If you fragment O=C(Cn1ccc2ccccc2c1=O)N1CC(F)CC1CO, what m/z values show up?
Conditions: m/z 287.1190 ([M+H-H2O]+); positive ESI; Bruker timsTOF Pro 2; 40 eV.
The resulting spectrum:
M/Z: 128.0495 158.0600 159.0691 160.0393 160.0730 166.0204 186.0552 196.0429 287.1227
Abund: 99 100 4 4 3 2 14 3 3
Collision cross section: 160.1
